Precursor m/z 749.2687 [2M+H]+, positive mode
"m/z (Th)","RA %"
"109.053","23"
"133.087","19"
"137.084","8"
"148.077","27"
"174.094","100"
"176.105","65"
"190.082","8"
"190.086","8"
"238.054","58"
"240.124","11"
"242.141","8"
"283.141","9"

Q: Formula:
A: C19H22N2O4S
Q: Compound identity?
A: 1-acetyl-N-(3-ethoxyphenyl)-2-methyl-2,3-dihydro-1H-indole-5-sulfonamide
Q: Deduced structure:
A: CCOc1cccc(NS(=O)(=O)c2ccc3c(c2)CC(C)N3C(C)=O)c1
Q: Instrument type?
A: Bruker timsTOF Pro 2
Q: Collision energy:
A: 60 eV
Q: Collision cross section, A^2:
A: 271.8
